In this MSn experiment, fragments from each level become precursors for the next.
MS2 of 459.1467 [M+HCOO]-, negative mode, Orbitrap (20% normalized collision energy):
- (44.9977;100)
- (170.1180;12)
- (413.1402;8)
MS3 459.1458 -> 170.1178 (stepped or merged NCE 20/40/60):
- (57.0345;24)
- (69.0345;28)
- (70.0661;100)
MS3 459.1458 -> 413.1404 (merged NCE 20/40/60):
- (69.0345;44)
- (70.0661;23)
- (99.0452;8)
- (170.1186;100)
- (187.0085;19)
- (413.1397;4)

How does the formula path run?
C21H29Cl2N2O5- -(C12H13Cl2NO3)-> C9H16NO2-
C21H29Cl2N2O5- -(CH2O2)-> C20H27Cl2N2O3-
{"formula": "C20H28Cl2N2O3", "smiles": "CC(C)(CNC(=O)N1CCOC2(CCOCC2)CC1)c1ccc(Cl)c(Cl)c1"}
